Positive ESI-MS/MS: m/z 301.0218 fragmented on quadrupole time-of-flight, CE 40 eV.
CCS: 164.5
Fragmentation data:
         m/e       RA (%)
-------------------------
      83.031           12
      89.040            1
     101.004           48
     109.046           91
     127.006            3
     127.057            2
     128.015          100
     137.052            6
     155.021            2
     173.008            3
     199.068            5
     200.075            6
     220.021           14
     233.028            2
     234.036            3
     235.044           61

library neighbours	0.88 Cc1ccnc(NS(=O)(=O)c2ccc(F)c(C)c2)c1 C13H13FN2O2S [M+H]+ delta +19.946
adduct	[M+H]+
candidate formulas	C8H13Cl2F3O4 (+0.7 ppm), C7H7F3N4O4S (+1.7 ppm), C12H10ClFN2O2S (+3.2 ppm), C9H9Cl2F3N4 (-3.7 ppm), C7H13ClN4O3S2 (+9.2 ppm); 78 CHNOPSFCl formulas within 10 ppm
formula	C12H10ClFN2O2S
fragments	173.008 C7H6FO2S+, 127.006 C5H4ClN2+, 109.046 C7H6F+
diagnostic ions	109.046 = fluorobenzyl
smiles	Cc1cc(S(=O)(=O)Nc2ccc(Cl)cn2)ccc1F
name	N-(5-chloropyridin-2-yl)-4-fluoro-3-methylbenzene-1-sulfonamide
